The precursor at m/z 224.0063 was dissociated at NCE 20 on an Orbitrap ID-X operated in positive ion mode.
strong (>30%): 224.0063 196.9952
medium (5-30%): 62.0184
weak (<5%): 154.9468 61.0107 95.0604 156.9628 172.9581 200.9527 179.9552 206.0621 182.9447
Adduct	[M+H]+
Formula	C7H5N5S2
